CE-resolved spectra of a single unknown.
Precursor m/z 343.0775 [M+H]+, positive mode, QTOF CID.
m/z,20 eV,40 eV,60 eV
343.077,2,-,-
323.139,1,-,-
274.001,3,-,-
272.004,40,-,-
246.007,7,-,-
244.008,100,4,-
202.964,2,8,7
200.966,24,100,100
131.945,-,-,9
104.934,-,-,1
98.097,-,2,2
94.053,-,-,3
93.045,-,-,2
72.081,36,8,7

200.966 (C6H6BrN2O+) becomes the base peak at high energy, while 244.008 (C8H11BrN3O+) holds that role at low energy.
Q: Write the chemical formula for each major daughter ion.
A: 272.004 C9H11BrN3O2+; 244.008 C8H11BrN3O+; 200.966 C6H6BrN2O+; 72.081 C4H10N+
Q: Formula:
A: C13H19BrN4O2
Q: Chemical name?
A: 4-bromo-1,5-dimethyl-N-[(2S)-1-oxo-1-(pyrrolidin-1-yl)propan-2-yl]-1H-pyrazole-3-carboxamide
Q: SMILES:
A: c1(Br)c(C(=O)NC(C)C(=O)N2CCCC2)nn(C)c1C
